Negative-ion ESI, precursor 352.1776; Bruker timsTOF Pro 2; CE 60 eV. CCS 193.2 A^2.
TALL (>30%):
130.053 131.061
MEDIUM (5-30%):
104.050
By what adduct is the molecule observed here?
[M-H]-
State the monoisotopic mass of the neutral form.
353.1852
So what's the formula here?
C19H23N5O2
Interpreted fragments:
131.061 C8H7N2-, 130.053 C8H6N2-, 104.050 C7H6N-
Compute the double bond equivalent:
11
Groups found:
amide; benzene ring; pyrazole
Write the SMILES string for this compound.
Cc1nn(C)c(C)c1C1OCCC1NC(=O)Cc1ccc2[nH]ncc2c1
